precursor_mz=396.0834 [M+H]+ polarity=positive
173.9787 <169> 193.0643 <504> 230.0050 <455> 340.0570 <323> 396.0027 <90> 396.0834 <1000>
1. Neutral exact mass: 395.0762
2. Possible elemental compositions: C20H17N3O2S2 (-0.2 ppm), C25H11F2NO2 (+0.9 ppm), C15H17F3NO6P (+4.0 ppm); 92 CHNOPSFCl formulas within 5 ppm
3. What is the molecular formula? C20H17N3O2S2
4. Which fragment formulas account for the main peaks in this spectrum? 340.0570 C17H14N3OS2+; 230.0050 C7H8N3O2S2+; 193.0643 C14H9O+; 173.9787 C4H4N3OS2+
5. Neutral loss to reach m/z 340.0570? C3H4O
6. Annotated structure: CCC(=O)Nc1nnc(SCC(=O)c2ccc3c(c2)Cc2ccccc2-3)s1
7. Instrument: Orbitrap ID-X
8. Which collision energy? NCE 20
